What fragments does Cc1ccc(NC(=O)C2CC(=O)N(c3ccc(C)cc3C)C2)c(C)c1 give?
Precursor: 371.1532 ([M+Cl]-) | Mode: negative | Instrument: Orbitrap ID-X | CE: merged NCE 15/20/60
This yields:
156.0819 (13, C11H10N-), 174.0927 (67, C11H12NO-), 202.0871 (44, C12H12NO2-), 335.1760 (100, C21H23N2O2-), 371.1530 (24)
